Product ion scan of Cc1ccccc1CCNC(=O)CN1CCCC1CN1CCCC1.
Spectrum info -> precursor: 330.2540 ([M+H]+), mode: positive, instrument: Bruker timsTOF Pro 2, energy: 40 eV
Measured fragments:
84.0809 (4, C5H10N+), 96.0810 (100, C6H10N+), 98.0966 (8, C6H12N+), 112.0762 (12, C6H10NO+), 119.0860 (10, C9H11+), 124.0762 (6, C7H10NO+), 148.1128 (7, C10H14N+), 205.1336 (3, C12H17N2O+), 229.1705 (6, C15H21N2+), 259.1812 (22, C16H23N2O+)
